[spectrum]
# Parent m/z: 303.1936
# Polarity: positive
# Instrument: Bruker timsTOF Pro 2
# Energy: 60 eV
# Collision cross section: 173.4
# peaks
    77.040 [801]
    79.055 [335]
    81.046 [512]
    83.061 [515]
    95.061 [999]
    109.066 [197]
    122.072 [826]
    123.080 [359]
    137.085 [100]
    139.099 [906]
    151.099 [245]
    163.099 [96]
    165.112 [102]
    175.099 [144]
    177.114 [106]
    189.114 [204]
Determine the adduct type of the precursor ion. [M+H]+. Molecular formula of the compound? C15H22N6O. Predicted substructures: alcohol, aniline nitrogen, pyrazole, pyrimidine. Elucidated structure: CNc1nc(C)cc(NC2CC(Cn3cccn3)CC2O)n1.
